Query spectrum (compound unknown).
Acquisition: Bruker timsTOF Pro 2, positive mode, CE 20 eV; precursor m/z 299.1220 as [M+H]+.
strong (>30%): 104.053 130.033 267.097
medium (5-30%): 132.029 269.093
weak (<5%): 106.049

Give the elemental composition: C14H19FN2O2S
Inferred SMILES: C1CSCCN1C(=O)NCC(OC)c1ccc(F)cc1
